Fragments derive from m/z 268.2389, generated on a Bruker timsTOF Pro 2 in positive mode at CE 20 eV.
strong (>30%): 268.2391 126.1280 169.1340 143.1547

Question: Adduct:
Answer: [M+H]+
Question: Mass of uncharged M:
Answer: 267.2311
Question: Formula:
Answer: C15H29N3O
Question: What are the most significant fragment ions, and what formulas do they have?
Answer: 169.1340 C9H17N2O+; 143.1547 C8H19N2+; 126.1280 C8H16N+
Question: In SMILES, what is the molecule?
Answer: CCC(CC=C)NC(=O)NC1CCN(CCC)CC1
Question: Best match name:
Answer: 3-(hex-5-en-3-yl)-1-(1-propylpiperidin-4-yl)urea
